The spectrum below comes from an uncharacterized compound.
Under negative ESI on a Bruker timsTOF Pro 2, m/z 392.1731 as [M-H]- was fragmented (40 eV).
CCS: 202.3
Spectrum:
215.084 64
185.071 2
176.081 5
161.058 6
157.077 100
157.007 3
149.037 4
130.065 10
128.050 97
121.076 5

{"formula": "C21H23N5O3", "smiles": "CCN1C(=O)COC(C(=O)NCc2cnc3ccccc3c2)C1c1cnn(C)c1"}
